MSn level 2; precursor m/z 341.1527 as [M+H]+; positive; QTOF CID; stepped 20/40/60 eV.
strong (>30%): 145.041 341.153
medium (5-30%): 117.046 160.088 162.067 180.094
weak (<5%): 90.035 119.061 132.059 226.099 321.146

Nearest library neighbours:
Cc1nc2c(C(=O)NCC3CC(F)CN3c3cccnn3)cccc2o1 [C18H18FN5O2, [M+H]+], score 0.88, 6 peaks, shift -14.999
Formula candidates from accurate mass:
C17H17FN6O (+1.9 ppm), C13H25FN2O5S (-4.1 ppm), C10H22FN6O4P (+8.8 ppm); 59 CHNOPSFCl formulas within 10 ppm
Determine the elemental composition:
C17H17FN6O
Main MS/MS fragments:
321.146 C17H17N6O+; 180.094 C9H11FN3+; 162.067 C8H8N3O+; 145.041 C8H5N2O+
Elucidated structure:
O=C(NCC1CC(F)CN1c1cccnn1)c1ccc2nccn2c1
